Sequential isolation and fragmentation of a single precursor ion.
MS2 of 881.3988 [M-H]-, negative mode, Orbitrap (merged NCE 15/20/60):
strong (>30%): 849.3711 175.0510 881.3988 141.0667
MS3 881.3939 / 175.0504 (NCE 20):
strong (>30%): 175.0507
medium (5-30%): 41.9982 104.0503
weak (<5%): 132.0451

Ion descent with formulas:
C49H53N8O8-, minus C40H46N6O6 gives C9H7N2O2-
Identify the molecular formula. C49H54N8O8
Compound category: Organoheterocyclic compounds > Naphthopyrans
Compound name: Velpatasvir
SMILES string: COCC1CC(c2ncc(-c3ccc4c(c3)COc3cc5c(ccc6[nH]c(C7CCC(C)N7C(=O)C(NC(=O)OC)C(C)C)nc65)cc3-4)[nH]2)N(C(=O)C(NC(=O)OC)c2ccccc2)C1
